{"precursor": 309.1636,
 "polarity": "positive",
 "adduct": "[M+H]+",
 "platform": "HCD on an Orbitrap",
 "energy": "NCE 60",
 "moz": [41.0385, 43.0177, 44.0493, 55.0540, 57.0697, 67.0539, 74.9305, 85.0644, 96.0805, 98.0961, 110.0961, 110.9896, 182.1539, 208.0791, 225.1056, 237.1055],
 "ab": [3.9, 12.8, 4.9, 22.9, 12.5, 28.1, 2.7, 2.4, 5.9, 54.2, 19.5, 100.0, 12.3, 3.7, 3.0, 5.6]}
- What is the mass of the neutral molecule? 308.1558
- What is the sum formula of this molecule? C16H24N2O2S
- What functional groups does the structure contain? amide; tertiary amine; piperidine; thiophene
- Structure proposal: O=C(NCC1CCN(C2CCOCC2)CC1)c1cccs1
